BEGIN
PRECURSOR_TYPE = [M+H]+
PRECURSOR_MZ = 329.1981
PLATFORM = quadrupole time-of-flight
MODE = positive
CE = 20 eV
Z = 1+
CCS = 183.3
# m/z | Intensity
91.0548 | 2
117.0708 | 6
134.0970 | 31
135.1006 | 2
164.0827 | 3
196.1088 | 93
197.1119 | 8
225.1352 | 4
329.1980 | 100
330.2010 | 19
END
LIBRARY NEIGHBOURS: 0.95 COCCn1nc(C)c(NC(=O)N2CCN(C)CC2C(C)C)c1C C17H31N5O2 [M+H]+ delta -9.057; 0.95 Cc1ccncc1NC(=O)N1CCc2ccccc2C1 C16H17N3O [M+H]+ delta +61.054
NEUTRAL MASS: 328.1899
FORMULA: C18H24N4O2
RDBE: 9
GROUPS: methoxy; urea; benzene ring; pyrazole
SMILES: COCCn1nc(C)c(NC(=O)NC2CC2c2ccccc2)c1C
NAME: 1-[1-(2-methoxyethyl)-3,5-dimethyl-1H-pyrazol-4-yl]-3-(2-phenylcyclopropyl)urea
